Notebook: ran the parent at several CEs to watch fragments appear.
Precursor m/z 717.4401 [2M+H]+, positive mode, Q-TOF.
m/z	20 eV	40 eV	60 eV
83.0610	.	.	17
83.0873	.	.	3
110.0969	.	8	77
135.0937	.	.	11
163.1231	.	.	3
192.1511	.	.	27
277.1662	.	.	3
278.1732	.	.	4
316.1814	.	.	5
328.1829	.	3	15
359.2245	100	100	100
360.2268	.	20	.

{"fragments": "359.2245 C20H28FN4O+; 110.0969 C7H12N+; 83.0610 C4H7N2+", "formula": "C20H27FN4O", "smiles": "O=C(Cc1cccc(F)c1)N(C)CC1CCCN(C)C1c1cncn1C", "name": "2-(3-fluorophenyl)-N-methyl-N-{[(2R,3S)-1-methyl-2-(1-methyl-1H-imidazol-5-yl)piperidin-3-yl]methyl}acetamide"}
